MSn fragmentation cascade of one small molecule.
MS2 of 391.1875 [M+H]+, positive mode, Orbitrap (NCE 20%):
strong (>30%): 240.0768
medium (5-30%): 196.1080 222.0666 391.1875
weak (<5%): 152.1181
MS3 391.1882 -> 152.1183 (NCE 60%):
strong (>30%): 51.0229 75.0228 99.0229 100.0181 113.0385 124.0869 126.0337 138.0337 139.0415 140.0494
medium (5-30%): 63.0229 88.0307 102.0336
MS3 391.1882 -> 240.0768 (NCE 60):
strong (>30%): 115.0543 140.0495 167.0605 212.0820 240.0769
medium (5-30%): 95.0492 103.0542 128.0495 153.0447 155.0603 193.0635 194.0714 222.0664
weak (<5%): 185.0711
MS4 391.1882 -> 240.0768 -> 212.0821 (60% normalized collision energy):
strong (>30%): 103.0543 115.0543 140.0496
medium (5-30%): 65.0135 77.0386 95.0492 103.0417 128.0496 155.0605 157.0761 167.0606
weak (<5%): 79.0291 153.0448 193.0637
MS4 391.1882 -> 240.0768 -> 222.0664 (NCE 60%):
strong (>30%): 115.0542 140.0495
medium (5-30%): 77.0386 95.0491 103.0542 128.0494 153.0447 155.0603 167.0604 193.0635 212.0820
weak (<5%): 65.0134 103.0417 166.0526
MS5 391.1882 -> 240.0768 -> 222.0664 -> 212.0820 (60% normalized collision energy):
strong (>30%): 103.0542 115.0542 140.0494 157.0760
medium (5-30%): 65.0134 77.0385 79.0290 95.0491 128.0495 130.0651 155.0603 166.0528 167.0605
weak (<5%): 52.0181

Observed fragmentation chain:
C21H23N6O2+ -(C13H9N3O2)-> C8H14N3+
1. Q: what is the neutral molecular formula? C21H22N6O2
2. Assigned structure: O=C(c1cnn2c(-c3ccccc3)ccnc12)N1CCC(N2CCNC2=O)CC1
